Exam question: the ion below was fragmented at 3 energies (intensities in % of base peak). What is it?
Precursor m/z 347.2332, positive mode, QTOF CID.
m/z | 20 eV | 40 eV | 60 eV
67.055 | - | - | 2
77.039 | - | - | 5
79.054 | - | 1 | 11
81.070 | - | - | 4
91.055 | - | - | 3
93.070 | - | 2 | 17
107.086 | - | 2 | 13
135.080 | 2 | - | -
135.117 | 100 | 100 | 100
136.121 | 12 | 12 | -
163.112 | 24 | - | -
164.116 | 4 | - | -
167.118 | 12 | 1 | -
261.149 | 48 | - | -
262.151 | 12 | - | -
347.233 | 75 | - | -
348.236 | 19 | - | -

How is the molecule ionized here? [M+H]+. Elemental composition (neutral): C20H30N2O3. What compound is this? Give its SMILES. C12CC3CC(C1)CC(C(=O)N1CCN(C(=O)C4(O)CCC4)CC1)(C2)C3.
